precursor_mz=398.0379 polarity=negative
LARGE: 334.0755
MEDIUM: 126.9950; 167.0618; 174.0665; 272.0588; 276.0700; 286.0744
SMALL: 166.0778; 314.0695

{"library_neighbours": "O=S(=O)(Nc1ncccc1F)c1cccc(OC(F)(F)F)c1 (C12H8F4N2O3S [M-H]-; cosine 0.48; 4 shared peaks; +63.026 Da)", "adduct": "[M-H]-", "neutral_mass": "399.0456", "formula": "C16H15ClFN3O4S", "neutral_losses": "O2S (sulfur dioxide) to 334.0755", "smiles": "CN1c2cc(F)c(NC(=O)COc3ccc(Cl)cc3)cc2N(C)S1(=O)=O", "instrument": "Orbitrap ID-X", "collision_energy": "20% (normalized)"}
